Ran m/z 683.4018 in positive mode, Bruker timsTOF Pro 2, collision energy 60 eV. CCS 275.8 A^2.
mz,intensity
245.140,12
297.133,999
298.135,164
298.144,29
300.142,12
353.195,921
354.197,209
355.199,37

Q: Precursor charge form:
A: [2M+Na]+
Q: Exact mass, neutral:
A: 330.2056
Q: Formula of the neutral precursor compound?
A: C18H26N4O2
Q: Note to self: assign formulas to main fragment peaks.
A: 353.195 C18H26N4NaO2+; 297.133 C14H18N4NaO2+
Q: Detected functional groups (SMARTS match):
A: amide; benzene ring
Q: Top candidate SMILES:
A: CCC(CNC(=O)c1cn(C(C)(C)C)nn1)Oc1cccc(C)c1
